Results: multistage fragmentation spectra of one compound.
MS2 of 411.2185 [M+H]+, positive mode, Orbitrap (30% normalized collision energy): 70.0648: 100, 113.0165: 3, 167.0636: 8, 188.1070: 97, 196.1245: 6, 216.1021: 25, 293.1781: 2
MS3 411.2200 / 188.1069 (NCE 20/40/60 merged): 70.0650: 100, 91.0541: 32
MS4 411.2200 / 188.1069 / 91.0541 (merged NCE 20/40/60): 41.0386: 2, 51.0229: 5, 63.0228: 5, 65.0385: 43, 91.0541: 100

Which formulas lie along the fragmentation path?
C23H28FN4O2+, minus C11H14FN3O gives C12H14NO+, minus C5H7NO gives C7H7+
Suggest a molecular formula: C23H27FN4O2
Compound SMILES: C1CN(C(=O)C2CCCN2C(=O)Cc2ccccc2)CCN(c2ncccc2F)C1
